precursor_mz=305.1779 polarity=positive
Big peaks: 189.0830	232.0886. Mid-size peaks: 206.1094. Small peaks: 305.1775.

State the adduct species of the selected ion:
[M+H]+
Possible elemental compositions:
C15H28O4S (-0.7 ppm), C13H22F2N4O2 (-1.5 ppm), C16H21FN4O (+2.2 ppm), C16H29FS2 (+3.8 ppm), C13H25FN4OS (-8.8 ppm); 17 CHNOPSFCl formulas within 10 ppm
What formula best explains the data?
C16H21FN4O
Ion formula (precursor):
C16H22FN4O+
What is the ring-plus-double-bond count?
8
Resolved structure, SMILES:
CC(C)CNC(=O)NC(c1cccc(F)c1)c1nccn1C
Can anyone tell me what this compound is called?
1-[(3-fluorophenyl)(1-methyl-1H-imidazol-2-yl)methyl]-3-(2-methylpropyl)urea
MS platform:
Bruker timsTOF Pro 2
Which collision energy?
20 eV
CCS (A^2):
173.7
